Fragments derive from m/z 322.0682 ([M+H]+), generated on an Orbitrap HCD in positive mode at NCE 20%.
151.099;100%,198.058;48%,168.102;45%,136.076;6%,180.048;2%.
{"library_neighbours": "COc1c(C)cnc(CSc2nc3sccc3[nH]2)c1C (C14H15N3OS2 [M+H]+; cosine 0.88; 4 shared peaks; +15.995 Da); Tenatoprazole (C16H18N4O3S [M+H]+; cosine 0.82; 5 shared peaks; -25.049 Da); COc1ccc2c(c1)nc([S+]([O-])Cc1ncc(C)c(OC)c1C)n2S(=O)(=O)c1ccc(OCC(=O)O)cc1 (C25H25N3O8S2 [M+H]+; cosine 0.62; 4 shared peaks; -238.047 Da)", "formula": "C14H15N3O2S2", "fragments": "198.058 C9H12NO2S+; 151.099 C9H13NO+; 136.076 C8H10NO+", "smiles": "COc1c(C)cnc(C[S+]([O-])c2nc3sccc3[nH]2)c1C"}
